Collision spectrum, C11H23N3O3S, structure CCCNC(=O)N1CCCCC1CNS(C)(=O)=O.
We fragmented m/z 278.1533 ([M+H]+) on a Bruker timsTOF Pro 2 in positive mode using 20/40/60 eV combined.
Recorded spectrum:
Major: 193.102. Moderate: 98.098	141.103. Minor: 81.071	84.082	219.080.
Collision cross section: 160.7
